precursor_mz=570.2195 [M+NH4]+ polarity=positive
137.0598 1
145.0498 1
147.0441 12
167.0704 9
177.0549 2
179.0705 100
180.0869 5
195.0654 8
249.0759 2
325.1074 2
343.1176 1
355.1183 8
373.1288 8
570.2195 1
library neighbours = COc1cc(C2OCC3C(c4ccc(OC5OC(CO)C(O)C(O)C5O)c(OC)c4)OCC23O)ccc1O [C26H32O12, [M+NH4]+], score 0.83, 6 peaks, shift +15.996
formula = C26H32O13
fragments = 373.1288 C20H21O7+, 355.1183 C20H19O6+, 195.0654 C10H11O4+, 179.0705 C10H11O3+, 167.0704 C9H11O3+, 147.0441 C9H7O2+
smiles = COc1cc(C2OCC3(O)C(c4ccc(OC5OC(CO)C(O)C(O)C5O)c(OC)c4)OCC23O)ccc1O
name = Prinsepiol-4-O-Beta-D-Glucopyranoside
instrument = Orbitrap ID-X
collision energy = 15% (normalized)
